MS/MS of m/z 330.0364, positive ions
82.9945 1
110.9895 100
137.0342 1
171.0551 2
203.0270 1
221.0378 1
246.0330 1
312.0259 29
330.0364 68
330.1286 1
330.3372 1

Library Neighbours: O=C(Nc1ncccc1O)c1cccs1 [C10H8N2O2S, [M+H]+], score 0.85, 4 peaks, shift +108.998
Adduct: [M+H]+
Neutral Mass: 329.0293
Formula: C15H11N3O2S2
Precursor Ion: C15H12N3O2S2+
Smiles: O=C(Nc1cccc(NC(=O)c2cccs2)n1)c1cccs1
Instrument: Orbitrap ID-X
Collision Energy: merged NCE 15/20/30/60
